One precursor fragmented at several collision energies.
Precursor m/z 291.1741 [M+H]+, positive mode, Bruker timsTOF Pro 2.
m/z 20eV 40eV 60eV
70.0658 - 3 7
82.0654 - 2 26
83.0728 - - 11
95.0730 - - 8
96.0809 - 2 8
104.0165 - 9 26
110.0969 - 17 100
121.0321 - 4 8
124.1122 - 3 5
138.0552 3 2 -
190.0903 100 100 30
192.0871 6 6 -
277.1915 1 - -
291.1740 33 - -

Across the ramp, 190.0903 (C8H16NO2S+) is the base peak at the low end and 110.0969 (C7H12N+) at the high end.
- Which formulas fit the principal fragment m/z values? 190.0903 C8H16NO2S+, 110.0969 C7H12N+, 104.0165 C3H6NOS+, 83.0728 C5H9N+, 82.0654 C5H8N+
- Predicted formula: C13H26N2O3S
- Proposed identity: N-(butan-2-yl)-2-(7-methyl-1,1-dioxo-1lambda6,4-thiazepan-4-yl)propanamide
- SMILES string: CCC(C)NC(=O)C(C)N1CCC(C)S(=O)(=O)CC1
